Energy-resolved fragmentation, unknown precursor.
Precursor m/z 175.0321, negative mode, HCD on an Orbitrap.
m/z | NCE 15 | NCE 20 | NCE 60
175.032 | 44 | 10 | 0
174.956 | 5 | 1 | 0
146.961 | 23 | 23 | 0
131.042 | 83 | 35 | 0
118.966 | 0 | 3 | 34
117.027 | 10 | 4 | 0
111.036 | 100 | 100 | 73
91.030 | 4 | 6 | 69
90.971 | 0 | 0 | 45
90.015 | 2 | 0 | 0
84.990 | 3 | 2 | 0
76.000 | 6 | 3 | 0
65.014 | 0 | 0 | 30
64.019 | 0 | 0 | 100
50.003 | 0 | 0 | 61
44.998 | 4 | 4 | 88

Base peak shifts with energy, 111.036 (C5H4FN2-) first, then 64.019 (C4H2N-) at the top of the ramp.
Q: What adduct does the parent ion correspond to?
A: [M-H]-
Q: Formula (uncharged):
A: C6H6F2N2O2
Q: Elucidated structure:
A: c1cn(CC(=O)O)nc1C(F)F
